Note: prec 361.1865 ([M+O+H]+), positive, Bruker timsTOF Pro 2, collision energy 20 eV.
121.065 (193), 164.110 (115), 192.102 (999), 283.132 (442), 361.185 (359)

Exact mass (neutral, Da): 344.1848
What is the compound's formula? C18H24N4O3
Top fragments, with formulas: 192.102 C11H14NO2+; 121.065 C8H9O+
Exam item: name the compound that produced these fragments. N,N-dimethyl-2-(2-{[3-(3-methyl-1,2,4-oxadiazol-5-yl)pyrrolidin-1-yl]methyl}phenoxy)acetamide
Deduced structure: Cc1noc(C2CCN(Cc3ccccc3OCC(=O)N(C)C)C2)n1
